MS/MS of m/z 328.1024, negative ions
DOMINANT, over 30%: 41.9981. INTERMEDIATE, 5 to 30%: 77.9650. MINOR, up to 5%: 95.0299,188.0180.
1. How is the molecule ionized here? [M-H]-
2. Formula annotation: C15H20FNO4S
3. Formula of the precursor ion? C15H19FNO4S-
4. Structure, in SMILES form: O=C(CCC1CCCOC1)NS(=O)(=O)Cc1cccc(F)c1
5. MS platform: Orbitrap ID-X
6. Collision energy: NCE 45%
